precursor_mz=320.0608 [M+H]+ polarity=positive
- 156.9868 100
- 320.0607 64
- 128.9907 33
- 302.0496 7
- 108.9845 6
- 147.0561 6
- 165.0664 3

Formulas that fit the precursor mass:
C15H11ClFN3O2 (+3.6 ppm), C11H9F4N5S (+6.4 ppm), C13H5N9O2 (-9.7 ppm); 70 CHNOPSFCl formulas within 10 ppm
What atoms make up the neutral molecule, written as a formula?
C15H11ClFN3O2
Composition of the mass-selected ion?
C15H12ClFN3O2+
Library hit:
2-chloro-N-{5,6-dimethylfuro[2,3-d]pyrimidin-4-yl}-4-fluorobenzamide
Proposed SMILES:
Cc1oc2ncnc(NC(=O)c3ccc(F)cc3Cl)c2c1C
Instrument:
Bruker timsTOF Pro 2
Which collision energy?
20/40/60 eV combined
